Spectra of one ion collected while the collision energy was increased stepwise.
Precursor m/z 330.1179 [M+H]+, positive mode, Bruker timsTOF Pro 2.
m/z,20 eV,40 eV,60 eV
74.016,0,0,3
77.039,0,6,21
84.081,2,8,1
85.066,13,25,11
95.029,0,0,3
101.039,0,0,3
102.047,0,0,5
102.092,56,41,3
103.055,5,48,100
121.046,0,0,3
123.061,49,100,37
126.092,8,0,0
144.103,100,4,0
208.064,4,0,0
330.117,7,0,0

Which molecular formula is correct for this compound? C15H20FNO4S. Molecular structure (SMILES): CC(c1cccc(F)c1)S(=O)(=O)CC(=O)NCC1CCCO1.
